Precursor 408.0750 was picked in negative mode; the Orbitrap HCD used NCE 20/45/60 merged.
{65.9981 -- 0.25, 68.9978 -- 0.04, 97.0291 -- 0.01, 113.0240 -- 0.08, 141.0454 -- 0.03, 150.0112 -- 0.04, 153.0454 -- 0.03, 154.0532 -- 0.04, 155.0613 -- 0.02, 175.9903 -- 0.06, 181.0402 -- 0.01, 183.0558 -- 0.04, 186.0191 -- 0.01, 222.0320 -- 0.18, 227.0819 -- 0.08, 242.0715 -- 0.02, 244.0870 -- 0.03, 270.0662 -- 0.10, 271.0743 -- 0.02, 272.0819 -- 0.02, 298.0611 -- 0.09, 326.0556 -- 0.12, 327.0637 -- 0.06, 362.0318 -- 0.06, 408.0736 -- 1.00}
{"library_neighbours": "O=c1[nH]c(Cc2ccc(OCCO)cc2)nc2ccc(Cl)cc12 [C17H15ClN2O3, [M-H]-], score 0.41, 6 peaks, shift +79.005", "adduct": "[M-H]-", "neutral_mass": "409.0829", "formula": "C21H16ClN3O4", "fragments": "362.0318 C19H9ClN3O3-, 326.0556 C19H8N3O3-, 270.0662 C17H8N3O-, 227.0819 C13H11N2O2-, 222.0320 C11H9ClNO2-", "neutral_losses": "C2H6O (ethanol) to 362.0318", "groups": "ester, aniline nitrogen, benzene ring, pyridine, furan, aryl chloride", "smiles": "c1ccc2c(n1)N=CC2=Cc1oc(Nc2ccccc2Cl)c(C(=O)OCC)c1O", "name": "Cdc7-IN-1"}
